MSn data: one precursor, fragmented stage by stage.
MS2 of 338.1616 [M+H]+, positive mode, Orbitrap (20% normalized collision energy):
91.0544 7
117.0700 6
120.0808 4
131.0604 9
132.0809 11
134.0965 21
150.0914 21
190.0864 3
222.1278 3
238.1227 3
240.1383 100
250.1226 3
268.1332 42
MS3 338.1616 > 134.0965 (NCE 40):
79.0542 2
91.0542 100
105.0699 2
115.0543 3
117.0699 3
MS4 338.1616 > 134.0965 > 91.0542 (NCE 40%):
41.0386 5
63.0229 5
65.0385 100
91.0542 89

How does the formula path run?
C18H20N5O2+ -(C9H8N4O2)-> C9H12N+ -(C2H5N)-> C7H7+
Question: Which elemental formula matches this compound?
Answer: C18H19N5O2
Question: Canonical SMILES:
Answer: O=C(NC(CO)Cc1ccccc1)C(c1ccccc1)n1cnnn1
